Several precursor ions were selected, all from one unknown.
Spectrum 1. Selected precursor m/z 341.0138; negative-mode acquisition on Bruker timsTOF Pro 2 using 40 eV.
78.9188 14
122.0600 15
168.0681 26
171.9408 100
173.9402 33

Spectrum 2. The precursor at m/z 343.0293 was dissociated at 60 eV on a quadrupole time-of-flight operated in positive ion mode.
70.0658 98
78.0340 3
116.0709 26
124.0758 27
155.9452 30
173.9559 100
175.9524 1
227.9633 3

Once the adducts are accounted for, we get 342.0211 from 341.0138 as [M-H]-, 342.0220 from 343.0293 as [M+H]+.
1. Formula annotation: C13H15BrN2O4
2. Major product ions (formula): from the [M+H]+ precursor, 173.9559 C5H5BrNO+; 155.9452 C5H3BrN+; 124.0758 C7H10NO+; 116.0709 C5H10NO2+; 70.0658 C4H8N+
3. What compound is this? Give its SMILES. O=C(O)C1CCCN1C(=O)CCn1cc(Br)ccc1=O
